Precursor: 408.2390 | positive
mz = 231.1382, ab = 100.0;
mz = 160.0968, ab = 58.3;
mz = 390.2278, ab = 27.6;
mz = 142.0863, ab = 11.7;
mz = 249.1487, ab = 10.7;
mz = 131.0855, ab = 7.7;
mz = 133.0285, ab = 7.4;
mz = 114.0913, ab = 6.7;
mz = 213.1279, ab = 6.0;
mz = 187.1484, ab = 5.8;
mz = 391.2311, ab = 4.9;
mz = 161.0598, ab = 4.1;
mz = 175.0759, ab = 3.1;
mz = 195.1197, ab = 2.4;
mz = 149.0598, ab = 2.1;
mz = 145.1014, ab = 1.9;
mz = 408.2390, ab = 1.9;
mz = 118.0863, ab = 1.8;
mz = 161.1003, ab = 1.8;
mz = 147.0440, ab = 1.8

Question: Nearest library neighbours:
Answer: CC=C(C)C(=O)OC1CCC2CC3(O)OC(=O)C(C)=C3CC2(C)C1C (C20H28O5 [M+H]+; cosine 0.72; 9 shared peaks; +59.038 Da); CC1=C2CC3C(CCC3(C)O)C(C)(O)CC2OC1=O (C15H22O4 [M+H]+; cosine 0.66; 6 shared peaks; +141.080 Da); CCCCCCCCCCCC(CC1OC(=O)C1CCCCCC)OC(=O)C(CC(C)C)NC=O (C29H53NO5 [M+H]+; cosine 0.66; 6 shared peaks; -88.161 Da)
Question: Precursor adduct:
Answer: [M+H]+
Question: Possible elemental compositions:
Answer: C20H33ClF3N3 (+0.5 ppm), C15H31ClFN9O (-1.7 ppm), C22H33NO6 (+2.3 ppm), C18H32F3N5S (-3.3 ppm); 24 CHNOPSFCl formulas within 5 ppm
Question: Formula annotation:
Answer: C22H33NO6
Question: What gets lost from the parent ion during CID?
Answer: H2O (water) to 390.2278
Question: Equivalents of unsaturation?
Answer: 7
Question: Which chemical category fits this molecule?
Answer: Organoheterocyclic compounds > Naphthofurans
Question: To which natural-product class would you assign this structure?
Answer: Terpenoids / Sesquiterpenoids / Drimane sesquiterpenoids
Question: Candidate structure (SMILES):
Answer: CC(=O)NC(C(=O)OC1CCC(C)(C)C2CC=C3C(=O)OCC3(O)C12C)C(C)C
Question: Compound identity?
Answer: Berkedrimane B
Question: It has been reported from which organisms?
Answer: Penicillium solitum
Question: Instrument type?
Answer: Orbitrap ID-X
Question: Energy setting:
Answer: NCE 15%
